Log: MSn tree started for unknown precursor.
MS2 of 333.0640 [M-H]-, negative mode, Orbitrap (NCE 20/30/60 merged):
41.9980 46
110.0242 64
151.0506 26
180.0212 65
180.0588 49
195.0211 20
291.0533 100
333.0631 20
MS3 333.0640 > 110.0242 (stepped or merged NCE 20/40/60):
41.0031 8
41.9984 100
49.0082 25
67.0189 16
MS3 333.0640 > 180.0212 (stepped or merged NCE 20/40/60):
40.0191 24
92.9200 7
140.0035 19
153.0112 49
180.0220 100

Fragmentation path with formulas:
C16H14ClN2O4- -(C11H10ClNO2)-> C5H4NO2-
C16H14ClN2O4- -(C7H7NO3)-> C9H7ClNO-
Formula: C16H15ClN2O4
Smiles: O=C(NCCN1Cc2cc(Cl)ccc2OCC1=O)c1ccoc1
